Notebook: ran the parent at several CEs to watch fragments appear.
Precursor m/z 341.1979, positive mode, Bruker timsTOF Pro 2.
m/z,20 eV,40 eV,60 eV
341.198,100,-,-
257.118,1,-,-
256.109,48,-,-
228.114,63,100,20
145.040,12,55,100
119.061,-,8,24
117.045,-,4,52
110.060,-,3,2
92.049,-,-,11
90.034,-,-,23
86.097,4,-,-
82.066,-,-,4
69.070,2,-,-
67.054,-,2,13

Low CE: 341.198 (C19H25N4O2+) most intense. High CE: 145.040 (C8H5N2O+) most intense.
ADDUCT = [M+H]+
FRAGMENTS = 256.109 C14H14N3O2+, 228.114 C13H14N3O+, 145.040 C8H5N2O+, 119.061 C7H7N2+, 117.045 C7H5N2+, 92.049 C6H6N+, 90.034 C6H4N+, 67.054 C5H7+
FORMULA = C19H24N4O2
SMILES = CC(NC(=O)C1(NC(=O)c2ccc3[nH]ncc3c2)CCCC1)C1CC1
